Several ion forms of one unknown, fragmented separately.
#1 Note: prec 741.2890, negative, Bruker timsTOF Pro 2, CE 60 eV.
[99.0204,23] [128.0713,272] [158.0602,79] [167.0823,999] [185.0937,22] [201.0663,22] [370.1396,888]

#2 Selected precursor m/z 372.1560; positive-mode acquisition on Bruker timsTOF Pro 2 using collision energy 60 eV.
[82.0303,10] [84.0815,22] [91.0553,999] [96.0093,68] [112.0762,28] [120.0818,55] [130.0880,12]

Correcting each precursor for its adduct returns 371.1481 from 741.2890 as [2M-H]-; 371.1487 from 372.1560 as [M+H]+.
1. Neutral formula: C19H21N3O5
2. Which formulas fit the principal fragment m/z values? from the [2M-H]- precursor, 370.1396 C19H20N3O5-, 128.0713 C6H10NO2-
3. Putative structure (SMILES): O=C(O)C1CCCN(C(=O)Cn2c(=O)ccn(Cc3ccccc3)c2=O)C1
